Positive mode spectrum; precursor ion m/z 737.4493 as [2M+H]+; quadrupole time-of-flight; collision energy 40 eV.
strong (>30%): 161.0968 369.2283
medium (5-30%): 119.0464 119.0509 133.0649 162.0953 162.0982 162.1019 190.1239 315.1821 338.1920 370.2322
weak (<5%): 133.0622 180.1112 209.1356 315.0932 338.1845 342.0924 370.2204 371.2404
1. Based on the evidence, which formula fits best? C21H28N4O2
2. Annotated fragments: 369.2283 C21H29N4O2+, 315.1821 C17H23N4O2+, 161.0968 C11H13O+, 133.0649 C9H9O+, 119.0509 C8H7O+
3. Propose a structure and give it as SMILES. CN1C(=O)CC(CNCc2ccccc2OCC2CC2)C1c1cnn(C)c1
